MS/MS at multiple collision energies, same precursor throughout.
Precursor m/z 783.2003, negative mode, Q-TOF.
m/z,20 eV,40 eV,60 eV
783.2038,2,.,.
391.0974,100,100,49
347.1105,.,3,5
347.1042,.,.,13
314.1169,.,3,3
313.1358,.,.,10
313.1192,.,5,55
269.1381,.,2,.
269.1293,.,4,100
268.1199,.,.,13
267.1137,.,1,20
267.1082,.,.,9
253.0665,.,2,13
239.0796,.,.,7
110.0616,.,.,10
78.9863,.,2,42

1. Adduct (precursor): [2M-H]-
2. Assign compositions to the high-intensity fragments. 313.1192 C17H17N2O4-; 269.1293 C16H17N2O2-; 267.1137 C16H15N2O2-; 110.0616 C6H8NO-; 78.9863 CH3O2S-
3. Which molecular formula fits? C18H20N2O6S
4. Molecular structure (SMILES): Cc1oc(CNC(=O)c2ccc3c(c2)CC(C)N3S(C)(=O)=O)cc1C(=O)O
5. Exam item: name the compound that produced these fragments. 5-{[(1-methanesulfonyl-2-methyl-2,3-dihydro-1H-indol-5-yl)formamido]methyl}-2-methylfuran-3-carboxylic acid
